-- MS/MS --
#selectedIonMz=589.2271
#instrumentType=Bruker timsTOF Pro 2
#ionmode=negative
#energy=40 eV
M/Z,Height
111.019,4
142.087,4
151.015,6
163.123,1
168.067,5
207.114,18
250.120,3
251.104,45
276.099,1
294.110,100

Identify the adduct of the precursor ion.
[2M-H]-
What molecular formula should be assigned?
C13H17N3O5
Label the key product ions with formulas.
294.110 C13H16N3O5-; 168.067 C8H10NO3-; 151.015 C6H3N2O3-; 142.087 C7H12NO2-; 111.019 C4H3N2O2-
Name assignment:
1-[2-(2,4-dioxo-1,2,3,4-tetrahydropyrimidin-1-yl)acetamido]cyclohexane-1-carboxylic acid
Assigned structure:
C1CCCCC1(NC(=O)Cn1ccc(=O)[nH]c1=O)C(=O)O
